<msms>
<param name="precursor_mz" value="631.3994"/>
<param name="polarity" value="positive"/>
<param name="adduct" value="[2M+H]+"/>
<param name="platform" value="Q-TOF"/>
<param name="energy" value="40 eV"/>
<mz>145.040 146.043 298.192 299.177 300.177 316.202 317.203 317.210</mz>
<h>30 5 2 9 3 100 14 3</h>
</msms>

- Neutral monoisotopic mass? 315.1947
- Top-ranked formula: C18H25N3O2
- Peak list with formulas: 316.202 C18H26N3O2+; 299.177 C18H23N2O2+; 145.040 C8H5N2O+
- Give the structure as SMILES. O=C(NCC(CO)CC1CCCCC1)c1ccc2[nH]cnc2c1
- Title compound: N-[2-(cyclohexylmethyl)-3-hydroxypropyl]-1H-1,3-benzodiazole-5-carboxamide
